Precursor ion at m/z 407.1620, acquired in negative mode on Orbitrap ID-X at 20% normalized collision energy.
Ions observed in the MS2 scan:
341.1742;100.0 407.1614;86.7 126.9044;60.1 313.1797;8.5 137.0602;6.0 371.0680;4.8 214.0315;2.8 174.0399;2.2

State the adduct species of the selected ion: [M+Cl]-
Which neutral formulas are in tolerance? C17H29ClN4O3 (-0.6 ppm), C20H30F2O2S (-2.3 ppm), C22H28O5 (-2.9 ppm); 31 CHNOPSFCl formulas within 5 ppm
Based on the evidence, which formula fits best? C22H28O5
Fragment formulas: 341.1742 C21H25O4-; 313.1797 C20H25O3-; 137.0602 C8H9O2-
Which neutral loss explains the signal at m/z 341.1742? CH3ClO
Assign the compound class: Steroids and steroid derivatives / Hydroxysteroids
Molecular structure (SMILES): C1(=O)CC2(C)C(CC(C)C2(O)C(=O)CO)C2CCC3=CC(=O)C=CC3(C)C12
Exam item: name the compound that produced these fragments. meprednisone
